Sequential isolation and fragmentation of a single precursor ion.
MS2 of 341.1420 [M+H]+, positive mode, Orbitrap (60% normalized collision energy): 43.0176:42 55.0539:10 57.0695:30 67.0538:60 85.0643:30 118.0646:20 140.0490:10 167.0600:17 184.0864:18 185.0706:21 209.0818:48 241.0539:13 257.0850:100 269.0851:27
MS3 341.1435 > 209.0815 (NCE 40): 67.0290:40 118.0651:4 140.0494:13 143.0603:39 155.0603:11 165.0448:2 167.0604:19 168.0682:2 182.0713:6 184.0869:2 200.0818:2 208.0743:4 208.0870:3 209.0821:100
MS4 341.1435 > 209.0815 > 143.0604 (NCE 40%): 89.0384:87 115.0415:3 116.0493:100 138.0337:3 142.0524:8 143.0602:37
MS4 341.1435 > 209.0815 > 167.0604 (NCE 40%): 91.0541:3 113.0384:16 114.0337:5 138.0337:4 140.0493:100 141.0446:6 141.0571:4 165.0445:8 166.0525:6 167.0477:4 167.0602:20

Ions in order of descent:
C18H21N4OS+ -(C6H12OS)-> C12H9N4+ -(CH2N2)-> C11H7N2+
formula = C18H20N4OS
smiles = CSc1nc(NCC2CCCO2)c(C#N)c(-c2ccc(C)cc2)n1
